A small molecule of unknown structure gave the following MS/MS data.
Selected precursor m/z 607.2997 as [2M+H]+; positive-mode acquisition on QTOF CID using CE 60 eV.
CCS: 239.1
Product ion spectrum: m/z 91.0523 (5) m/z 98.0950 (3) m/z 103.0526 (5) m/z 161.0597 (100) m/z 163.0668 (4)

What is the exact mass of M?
303.1471
Are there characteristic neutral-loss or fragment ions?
91.0523 = benzyl/tropylium
What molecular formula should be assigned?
C17H21NO4
What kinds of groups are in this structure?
carboxylic acid, amide, benzene ring
SMILES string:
CC(CN(C(=O)c1ccc2c(c1)CCOC2)C1CC1)C(=O)O
